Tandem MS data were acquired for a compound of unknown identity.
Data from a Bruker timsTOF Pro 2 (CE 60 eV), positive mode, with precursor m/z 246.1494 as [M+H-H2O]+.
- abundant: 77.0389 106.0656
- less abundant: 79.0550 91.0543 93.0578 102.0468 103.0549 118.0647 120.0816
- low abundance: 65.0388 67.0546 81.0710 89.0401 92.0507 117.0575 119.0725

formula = C15H21NO3
name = 2-(1-hydroxycyclopentyl)-N-[4-(2-hydroxyethyl)phenyl]acetamide
smiles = C1CCC(O)(CC(=O)Nc2ccc(CCO)cc2)C1
